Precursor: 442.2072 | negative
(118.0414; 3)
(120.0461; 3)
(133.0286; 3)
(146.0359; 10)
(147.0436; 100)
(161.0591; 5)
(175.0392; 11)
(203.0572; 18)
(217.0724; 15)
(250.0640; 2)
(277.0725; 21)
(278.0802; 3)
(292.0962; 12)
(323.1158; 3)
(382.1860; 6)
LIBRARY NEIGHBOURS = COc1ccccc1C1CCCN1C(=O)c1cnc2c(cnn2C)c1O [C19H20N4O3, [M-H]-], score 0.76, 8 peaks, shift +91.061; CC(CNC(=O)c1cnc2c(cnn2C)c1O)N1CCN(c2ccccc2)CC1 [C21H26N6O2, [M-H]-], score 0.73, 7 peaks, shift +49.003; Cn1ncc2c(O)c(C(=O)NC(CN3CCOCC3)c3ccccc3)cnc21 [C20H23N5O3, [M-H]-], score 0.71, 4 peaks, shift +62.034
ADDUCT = [M+HCOO]-
NEUTRAL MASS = 397.2114
FORMULA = C21H27N5O3
PRECURSOR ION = C22H28N5O5-
FRAGMENTS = 382.1860 C20H24N5O3-, 217.0724 C10H9N4O2-, 203.0572 C9H7N4O2-, 147.0436 C9H7O2-, 146.0359 C7H4N3O-
RDBE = 11
SMILES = c1(C(=O)N(CCN(C)C)Cc2cccc(OC)c2)cnc2c(cnn2C)c1OC
INSTRUMENT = Bruker timsTOF Pro 2
COLLISION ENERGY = 60 eV
CCS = 210.9
